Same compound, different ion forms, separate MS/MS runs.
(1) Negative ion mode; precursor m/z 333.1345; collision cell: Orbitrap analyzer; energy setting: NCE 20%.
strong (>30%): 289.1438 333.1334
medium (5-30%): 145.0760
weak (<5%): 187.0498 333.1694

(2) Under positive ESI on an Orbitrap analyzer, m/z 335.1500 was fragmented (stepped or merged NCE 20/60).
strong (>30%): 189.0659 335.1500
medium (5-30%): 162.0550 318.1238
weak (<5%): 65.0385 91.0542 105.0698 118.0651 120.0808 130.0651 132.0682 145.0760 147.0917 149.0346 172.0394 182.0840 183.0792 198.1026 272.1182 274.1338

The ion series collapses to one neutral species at 334.1418 from 333.1345 as [M-H]-, 334.1427 from 335.1500 as [M+H]+.
1. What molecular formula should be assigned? C19H18N4O2
2. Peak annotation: from the [M+H]+ precursor, 318.1238 C19H16N3O2+; 198.1026 C12H12N3+
3. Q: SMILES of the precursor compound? Cc1cc(C)cc(Nc2nccc(Nc3ccc(C(=O)O)cc3)n2)c1
